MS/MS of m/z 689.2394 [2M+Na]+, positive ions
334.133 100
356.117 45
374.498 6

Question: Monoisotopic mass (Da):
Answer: 333.1244
Question: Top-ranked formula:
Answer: C17H20ClN3O2
Question: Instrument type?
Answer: Bruker timsTOF Pro 2
Question: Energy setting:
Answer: 40 eV
Question: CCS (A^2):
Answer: 245.5
